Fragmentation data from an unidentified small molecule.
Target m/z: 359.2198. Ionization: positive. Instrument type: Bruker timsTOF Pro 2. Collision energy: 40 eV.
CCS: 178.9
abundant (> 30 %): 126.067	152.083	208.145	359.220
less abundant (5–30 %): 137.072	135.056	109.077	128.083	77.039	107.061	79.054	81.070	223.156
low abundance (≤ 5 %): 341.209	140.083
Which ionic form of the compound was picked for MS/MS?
[M+H]+
Top-ranked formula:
C18H26N6O2
Structural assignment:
C1CCCC(NC(=O)c2cc(C)nnc2C)C1Cc1nn(C)c(=O)n1C
